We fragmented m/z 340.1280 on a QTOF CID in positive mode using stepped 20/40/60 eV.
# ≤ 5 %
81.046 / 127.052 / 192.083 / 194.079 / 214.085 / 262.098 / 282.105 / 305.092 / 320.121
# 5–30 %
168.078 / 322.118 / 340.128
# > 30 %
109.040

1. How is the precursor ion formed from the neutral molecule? [M+H]+
2. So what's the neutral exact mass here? 339.1195
3. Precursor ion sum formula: C16H17F3N3O2+
4. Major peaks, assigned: 322.118 C16H15F3N3O+, 320.121 C16H16F2N3O2+, 168.078 C7H10N3O2+
5. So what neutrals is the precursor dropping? H2O (water) to 322.118, FH (hydrogen fluoride) to 320.121
6. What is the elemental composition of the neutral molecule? C16H16F3N3O2
7. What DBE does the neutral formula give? 9
8. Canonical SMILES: Cn1cnc(C(=O)N2CC(O)CC2c2ccccc2C(F)(F)F)c1
9. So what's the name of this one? 1-(1-methyl-1H-imidazole-4-carbonyl)-5-[2-(trifluoromethyl)phenyl]pyrrolidin-3-ol
